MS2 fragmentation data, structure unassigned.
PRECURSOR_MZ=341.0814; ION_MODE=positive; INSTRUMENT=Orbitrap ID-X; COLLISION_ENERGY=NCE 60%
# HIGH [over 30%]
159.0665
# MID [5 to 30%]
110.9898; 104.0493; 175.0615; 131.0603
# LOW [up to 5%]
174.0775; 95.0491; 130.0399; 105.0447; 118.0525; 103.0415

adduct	[M+H]+
formula	C15H12N6O2S
smiles	Cn1nnc2ccc(-c3noc(CNC(=O)c4cccs4)n3)cc21
